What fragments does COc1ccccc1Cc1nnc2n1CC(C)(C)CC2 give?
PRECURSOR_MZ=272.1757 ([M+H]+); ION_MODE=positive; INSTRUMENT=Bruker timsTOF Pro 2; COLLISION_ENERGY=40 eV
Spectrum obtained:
m/z 91.056 (9)
m/z 96.057 (9)
m/z 121.066 (11)
m/z 148.088 (9)
m/z 164.119 (40)
m/z 189.091 (30)
m/z 202.098 (12)
m/z 203.106 (18)
m/z 216.114 (17)
m/z 228.114 (7)
m/z 240.151 (14)
m/z 242.130 (100)
m/z 257.153 (26)
m/z 272.177 (69)
Collision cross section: 163.6
